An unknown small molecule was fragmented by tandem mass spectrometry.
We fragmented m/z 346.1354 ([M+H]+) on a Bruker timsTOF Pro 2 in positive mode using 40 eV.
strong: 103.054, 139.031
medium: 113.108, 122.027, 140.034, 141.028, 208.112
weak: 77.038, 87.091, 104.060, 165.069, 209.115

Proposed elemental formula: C15H24ClN3O2S. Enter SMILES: c1cc(C(C)N2CCN(CCNS(C)(=O)=O)CC2)ccc1Cl.
